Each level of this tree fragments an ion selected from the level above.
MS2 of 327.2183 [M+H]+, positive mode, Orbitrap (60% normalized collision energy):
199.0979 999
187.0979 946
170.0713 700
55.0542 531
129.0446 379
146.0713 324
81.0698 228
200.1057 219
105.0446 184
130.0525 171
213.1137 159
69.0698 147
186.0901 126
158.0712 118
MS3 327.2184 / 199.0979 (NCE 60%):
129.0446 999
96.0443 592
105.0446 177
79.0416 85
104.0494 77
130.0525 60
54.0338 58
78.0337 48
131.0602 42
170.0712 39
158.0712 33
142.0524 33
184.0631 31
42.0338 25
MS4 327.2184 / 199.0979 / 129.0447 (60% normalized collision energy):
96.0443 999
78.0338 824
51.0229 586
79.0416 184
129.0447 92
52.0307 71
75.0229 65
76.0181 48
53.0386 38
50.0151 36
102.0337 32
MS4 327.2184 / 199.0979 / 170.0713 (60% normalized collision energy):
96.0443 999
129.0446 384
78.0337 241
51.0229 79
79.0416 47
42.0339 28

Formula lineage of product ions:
C19H27N4O+, minus C8H16O gives C11H11N4+, minus C3H6N2 gives C8H5N2+
C19H27N4O+, minus C8H16O gives C11H11N4+, minus CH3N gives C10H8N3+
Formula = C19H26N4O
Smiles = Cc1nc(NCCC2CC(C)OC(C)C2)cc(-c2ccccn2)n1
